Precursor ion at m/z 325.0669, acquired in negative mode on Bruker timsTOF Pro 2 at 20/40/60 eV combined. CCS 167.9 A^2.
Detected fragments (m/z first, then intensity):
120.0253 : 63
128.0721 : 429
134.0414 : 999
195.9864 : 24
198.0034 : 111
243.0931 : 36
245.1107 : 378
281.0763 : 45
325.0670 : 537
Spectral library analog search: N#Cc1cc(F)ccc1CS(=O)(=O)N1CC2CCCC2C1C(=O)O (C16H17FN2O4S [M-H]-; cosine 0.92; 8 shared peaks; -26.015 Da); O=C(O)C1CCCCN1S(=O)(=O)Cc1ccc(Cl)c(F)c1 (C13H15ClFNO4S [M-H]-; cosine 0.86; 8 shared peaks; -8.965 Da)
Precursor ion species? [M-H]-
Composition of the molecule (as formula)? C14H15FN2O4S
PRECURSOR_FORMULA: C14H14FN2O4S-
Tentative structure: N#Cc1cc(F)ccc1CS(=O)(=O)N1CCCCC1C(=O)O
